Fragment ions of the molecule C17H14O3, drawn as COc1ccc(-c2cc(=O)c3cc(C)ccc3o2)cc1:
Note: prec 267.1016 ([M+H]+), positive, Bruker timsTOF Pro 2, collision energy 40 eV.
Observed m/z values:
Product m/z	Intensity
107.0493	2
133.0653	4
135.0446	13
156.0937	5
159.0448	4
224.0840	100
252.0788	21
267.1023	13
Ion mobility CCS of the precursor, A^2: 157.8
